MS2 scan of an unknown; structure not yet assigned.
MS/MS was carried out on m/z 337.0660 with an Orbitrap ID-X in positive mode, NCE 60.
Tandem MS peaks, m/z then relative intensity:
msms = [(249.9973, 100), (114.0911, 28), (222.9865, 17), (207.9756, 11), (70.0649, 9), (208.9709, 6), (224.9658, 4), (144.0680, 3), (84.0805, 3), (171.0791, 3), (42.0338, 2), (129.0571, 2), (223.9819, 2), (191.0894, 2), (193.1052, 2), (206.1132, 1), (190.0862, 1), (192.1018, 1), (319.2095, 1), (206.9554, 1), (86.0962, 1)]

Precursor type [M+H]+; M(neutral) = 337.0660 - 1.0073 = 336.0587 Da.
The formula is C14H17BrN4O (+0.4 ppm, RDBE 8).
Here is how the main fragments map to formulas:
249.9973 C10H9BrN3+, loss of morpholine (C4H9NO)
208.9709 C8H6BrN2+, loss of C6H12N2O
171.0791 C10H9N3+, loss of C4H9BrNO
114.0911 C6H12NO+, loss of C8H6BrN3
84.0805 C5H10N+, loss of C9H8BrN3O
70.0649 C4H8N+, loss of C10H10BrN3O
Fragmentation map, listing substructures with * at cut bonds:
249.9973 *CCNc1ncc2cc(Br)ccc2n1
208.9709 *c1ncc2cc(Br)ccc2n1
171.0791 *CCNc1ncc2cc(*)ccc2n1
114.0911 *CCN1CCOCC1
Output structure Brc1ccc2nc(NCCN3CCOCC3)ncc2c1, formula C14H17BrN4O.
